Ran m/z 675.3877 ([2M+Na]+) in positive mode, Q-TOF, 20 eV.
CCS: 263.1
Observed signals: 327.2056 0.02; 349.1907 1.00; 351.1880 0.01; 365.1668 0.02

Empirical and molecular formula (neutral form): C20H26N2O2
